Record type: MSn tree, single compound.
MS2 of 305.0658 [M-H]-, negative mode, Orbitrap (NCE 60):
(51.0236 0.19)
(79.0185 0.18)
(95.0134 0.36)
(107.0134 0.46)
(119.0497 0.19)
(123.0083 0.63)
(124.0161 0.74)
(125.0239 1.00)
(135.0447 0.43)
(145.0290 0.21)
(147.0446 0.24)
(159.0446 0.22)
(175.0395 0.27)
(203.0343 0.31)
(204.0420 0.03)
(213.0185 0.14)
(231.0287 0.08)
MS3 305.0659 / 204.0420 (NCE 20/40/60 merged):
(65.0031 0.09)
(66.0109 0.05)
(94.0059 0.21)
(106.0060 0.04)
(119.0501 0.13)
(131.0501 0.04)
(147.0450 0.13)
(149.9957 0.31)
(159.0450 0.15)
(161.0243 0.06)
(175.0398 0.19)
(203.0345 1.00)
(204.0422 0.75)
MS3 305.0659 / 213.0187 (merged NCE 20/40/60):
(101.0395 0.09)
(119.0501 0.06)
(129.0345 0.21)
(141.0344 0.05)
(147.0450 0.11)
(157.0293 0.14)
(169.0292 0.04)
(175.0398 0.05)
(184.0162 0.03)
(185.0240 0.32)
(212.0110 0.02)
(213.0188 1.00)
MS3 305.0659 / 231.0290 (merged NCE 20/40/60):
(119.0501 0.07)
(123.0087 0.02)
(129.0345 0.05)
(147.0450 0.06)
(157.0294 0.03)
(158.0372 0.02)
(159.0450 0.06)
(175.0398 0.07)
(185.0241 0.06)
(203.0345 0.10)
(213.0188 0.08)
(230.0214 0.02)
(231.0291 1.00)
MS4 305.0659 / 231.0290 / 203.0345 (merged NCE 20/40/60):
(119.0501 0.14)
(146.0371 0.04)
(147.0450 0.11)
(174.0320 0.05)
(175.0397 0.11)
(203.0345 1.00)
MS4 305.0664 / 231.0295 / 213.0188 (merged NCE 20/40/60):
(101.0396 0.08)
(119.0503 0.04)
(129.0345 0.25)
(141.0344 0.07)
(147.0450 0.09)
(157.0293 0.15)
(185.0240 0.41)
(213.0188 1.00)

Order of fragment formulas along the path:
C15H13O7-, minus C4H5O3 gives C11H8O4-
C15H13O7-, minus C3H8O3 gives C12H5O4-
C15H13O7-, minus C3H6O2 gives C12H7O5-, minus CO gives C11H7O4-
C15H13O7-, minus C3H6O2 gives C12H7O5-, minus H2O gives C12H5O4-
{"formula": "C15H14O7", "name": "Ethyl 5-)2-oxo-2-(2,3,4-trihydroxyphenyl)ethyl(furan-2-carboxylate", "smiles": "CCOC(=O)c1ccc(CC(=O)c2ccc(O)c(O)c2O)o1"}
